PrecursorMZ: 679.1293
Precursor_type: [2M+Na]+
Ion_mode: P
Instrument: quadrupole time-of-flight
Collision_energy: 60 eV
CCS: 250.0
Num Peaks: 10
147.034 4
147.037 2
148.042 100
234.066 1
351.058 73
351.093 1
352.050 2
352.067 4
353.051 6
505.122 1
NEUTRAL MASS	328.0693
PRECURSOR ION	C28H28F4N4NaO6S2+
FORMULA	C14H14F2N2O3S
RDBE	8
GROUPS	methoxy; sulfonamide; benzene ring; pyridine; aryl fluoride
SMILES	COc1ccc(S(=O)(=O)N(C)c2ncccc2F)c(C)c1F
NAME	3-fluoro-N-(3-fluoropyridin-2-yl)-4-methoxy-N,2-dimethylbenzene-1-sulfonamide
